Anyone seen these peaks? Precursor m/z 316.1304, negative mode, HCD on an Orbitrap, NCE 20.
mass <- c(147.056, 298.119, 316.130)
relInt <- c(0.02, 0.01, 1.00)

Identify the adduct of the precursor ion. [M-H]-
Formula: C16H19N3O4
What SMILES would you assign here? Cn1cc(C(=O)NC2CCC(C(=O)O)CC2)c(-c2ccco2)n1
